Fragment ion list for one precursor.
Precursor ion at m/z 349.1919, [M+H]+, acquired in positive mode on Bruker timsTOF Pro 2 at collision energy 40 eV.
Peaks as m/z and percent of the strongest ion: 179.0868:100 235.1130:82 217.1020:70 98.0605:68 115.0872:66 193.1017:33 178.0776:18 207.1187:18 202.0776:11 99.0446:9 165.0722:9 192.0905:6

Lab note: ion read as [M+H]+, so M = 349.1919 - 1.0073 = 348.1846 Da.
Accurate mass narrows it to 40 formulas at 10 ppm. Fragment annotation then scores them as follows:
C13H26FN6O2P +2.1 ppm, 94%
C22H24N2O2 +2.4 ppm, 100%
C12H22F2N8O2 +3.6 ppm, 94%
C15H21FN8O +6.9 ppm, 100%
C17H22F2N6 -8.0 ppm, 97%
Candidate C22H24N2O2 preferred (+2.4 ppm, RDBE 12); candidates such as C15H21FN8O achieve the same coverage only with more heteroatom kinds.
Peak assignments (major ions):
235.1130 C17H15O+, loss of C5H10N2O
217.1020 C17H13+, loss of C5H12N2O2
193.1017 C15H13+, loss of C7H12N2O2
179.0868 C14H11+, loss of C8H14N2O2
178.0776 C14H10+, loss of C8H15N2O2
115.0872 C5H11N2O+, loss of C17H14O
98.0605 C5H8NO+, loss of C17H17NO
Possible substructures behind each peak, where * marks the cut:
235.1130 *C(=O)CCCc1ccc2c(c1)-c1ccccc1C2
193.1017 *CCc1ccc2c(c1)-c1ccccc1C2
179.0868 *Cc1ccc2c(c1)-c1ccccc1C2
178.0776 *Cc1ccc2c(c1)-c1ccccc1C2
What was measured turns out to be C1(=O)CCC(NC(=O)CCCc2ccc3c(c2)-c2ccccc2C3)CN1, i.e. C22H24N2O2.
